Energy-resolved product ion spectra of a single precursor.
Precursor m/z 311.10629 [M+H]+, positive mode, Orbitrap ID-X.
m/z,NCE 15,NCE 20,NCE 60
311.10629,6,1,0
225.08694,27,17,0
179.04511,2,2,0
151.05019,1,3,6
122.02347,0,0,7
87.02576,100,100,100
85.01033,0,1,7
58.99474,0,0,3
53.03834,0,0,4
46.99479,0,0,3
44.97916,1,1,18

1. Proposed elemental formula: C14H18N2O4S
2. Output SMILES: CCOC(=O)CNC(=O)c1ccnc(OC2CCSC2)c1
